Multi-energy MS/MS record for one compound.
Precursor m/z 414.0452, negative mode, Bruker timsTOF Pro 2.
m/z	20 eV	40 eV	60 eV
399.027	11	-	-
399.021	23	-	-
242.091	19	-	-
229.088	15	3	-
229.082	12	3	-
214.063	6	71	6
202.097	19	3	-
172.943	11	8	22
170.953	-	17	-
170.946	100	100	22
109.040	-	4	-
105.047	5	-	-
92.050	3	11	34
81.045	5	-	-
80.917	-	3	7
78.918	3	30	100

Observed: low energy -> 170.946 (C6H4BrO-) base peak; high energy -> 78.918 (Br-) base peak.
adduct	[M-H]-
fragments	399.021 C18H14BrN3O3-; 242.091 C13H12N3O2-; 214.063 C11H8N3O2-; 202.097 C11H12N3O-; 170.946 C6H4BrO-; 78.918 Br-
formula	C19H18BrN3O3
smiles	Cc1c(NC(=O)COc2ccc(Br)cc2)c(=O)n(-c2ccccc2)n1C
